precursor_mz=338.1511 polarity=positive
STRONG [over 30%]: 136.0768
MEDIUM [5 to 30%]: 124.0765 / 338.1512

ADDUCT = [M+H]+
FORMULA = C19H19N3O3
FRAGMENTS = 136.0768 C8H10NO+, 124.0765 C7H10NO+
RDBE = 12
GROUPS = amide; benzene ring; pyridine
NAME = N-[(4,6-dimethyl-2-oxo-1,2-dihydropyridin-3-yl)methyl]-5-methyl-3-phenyl-1,2-oxazole-4-carboxamide
SMILES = Cc1cc(C)c(CNC(=O)c2c(-c3ccccc3)noc2C)c(=O)[nH]1
INSTRUMENT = Bruker timsTOF Pro 2
COLLISION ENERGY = 20 eV
CCS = 179.1
